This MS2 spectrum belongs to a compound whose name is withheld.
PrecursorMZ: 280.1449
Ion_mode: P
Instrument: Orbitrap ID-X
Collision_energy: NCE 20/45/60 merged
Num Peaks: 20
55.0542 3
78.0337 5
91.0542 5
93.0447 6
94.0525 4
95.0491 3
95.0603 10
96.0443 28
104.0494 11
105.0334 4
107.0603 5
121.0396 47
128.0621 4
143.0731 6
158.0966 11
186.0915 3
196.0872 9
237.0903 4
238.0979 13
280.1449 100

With [M+H]+ as the ion type, we get M = 280.1449 - 1.0073 = 279.1376.
Within 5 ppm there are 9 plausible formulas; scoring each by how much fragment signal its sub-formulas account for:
C17H17N3O +1.7 ppm, 100%
C14H18FN3O2 -2.4 ppm, 86%
C7H15F2N9O +3.1 ppm, 63%
Note: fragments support C17H17N3O best. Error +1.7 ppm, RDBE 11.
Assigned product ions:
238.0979 C14H12N3O+, loss of propene (C3H6)
237.0903 C14H11N3O+, loss of C3H7
121.0396 C6H5N2O+, loss of C11H13N
107.0603 C6H7N2+, loss of C11H11NO
95.0603 C5H7N2+, loss of C12H11NO
94.0525 C5H6N2+, loss of C12H12NO
93.0447 C5H5N2+, loss of C12H13NO
78.0337 C5H4N+, loss of C12H14N2O
Assign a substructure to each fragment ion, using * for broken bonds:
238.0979 *c1c(-c2ccccc2)[nH]n(-c2ccccn2)c1=O
237.0903 *c1c(-c2ccccc2)[nH]n(-c2ccccn2)c1=O
121.0396 *c1[nH]n(*)c(=O)c1CCC
78.0337 *c1ccccn1
So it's CCCc1c(-c2ccccc2)[nH]n(-c2ccccn2)c1=O, which fits C17H17N3O.
